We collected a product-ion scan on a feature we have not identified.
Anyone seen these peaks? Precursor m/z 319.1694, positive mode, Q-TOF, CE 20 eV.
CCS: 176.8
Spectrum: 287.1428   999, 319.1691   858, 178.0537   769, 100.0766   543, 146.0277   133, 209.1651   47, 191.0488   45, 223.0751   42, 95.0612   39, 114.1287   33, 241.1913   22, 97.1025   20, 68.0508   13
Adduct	[M+H]+
Neutral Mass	318.1613
Formula	C14H26N2O4S
Rdbe	3
Smiles	C1(CNC(=O)C2CC(OC)CN2S(C)(=O)=O)CCC(C)C1
Name	(2R,4S)-1-methanesulfonyl-4-methoxy-N-[(3-methylcyclopentyl)methyl]pyrrolidine-2-carboxamide
